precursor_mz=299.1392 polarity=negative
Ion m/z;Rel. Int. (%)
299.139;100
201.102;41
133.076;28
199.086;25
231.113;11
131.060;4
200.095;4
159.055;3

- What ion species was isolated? [M-H]-
- Neutral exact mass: 300.1474
- Formula: C17H20N2O3
- Calculated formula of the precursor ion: C17H19N2O3-
- Annotated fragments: 231.113 C13H15N2O2-; 201.102 C12H13N2O-; 200.095 C12H12N2O-; 199.086 C12H11N2O-; 133.076 C8H9N2-; 131.060 C8H7N2-
- SMILES: O=C(Nc1ccc2c(c1)N(C(=O)C1CCCO1)CC2)C1CC1
- Which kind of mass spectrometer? Orbitrap ID-X
- Energy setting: stepped or merged NCE 20/45/60
